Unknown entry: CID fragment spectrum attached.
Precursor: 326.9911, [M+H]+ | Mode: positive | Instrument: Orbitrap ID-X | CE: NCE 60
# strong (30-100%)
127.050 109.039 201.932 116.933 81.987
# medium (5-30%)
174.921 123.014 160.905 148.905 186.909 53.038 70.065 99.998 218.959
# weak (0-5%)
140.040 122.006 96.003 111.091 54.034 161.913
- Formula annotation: C11H11BrN4OS
- Write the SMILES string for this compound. CC(=NNC(=O)c1cc(C)[nH]n1)c1ccc(Br)s1
